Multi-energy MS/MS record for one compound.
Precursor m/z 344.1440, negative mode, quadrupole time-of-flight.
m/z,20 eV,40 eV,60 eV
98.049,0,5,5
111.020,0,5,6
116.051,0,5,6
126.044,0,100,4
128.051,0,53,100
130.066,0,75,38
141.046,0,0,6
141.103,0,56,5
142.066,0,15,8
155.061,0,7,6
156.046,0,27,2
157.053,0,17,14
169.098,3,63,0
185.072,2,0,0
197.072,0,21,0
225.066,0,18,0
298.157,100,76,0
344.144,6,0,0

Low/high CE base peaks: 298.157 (C17H20N3O2-) / 128.051 (C9H6N-).
- Name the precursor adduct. [M-H]-
- Label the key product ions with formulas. 298.157 C17H20N3O2-, 225.066 C13H9N2O2-, 197.072 C12H9N2O-, 169.098 C8H13N2O2-, 157.053 C10H7NO-, 156.046 C10H6NO-, 142.066 C10H8N-, 141.103 C7H13N2O-
- Formula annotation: C18H23N3O2S
- What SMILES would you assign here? CC(C)N(C)C(=O)C1CSCN1C(=O)Cc1c[nH]c2ccccc12
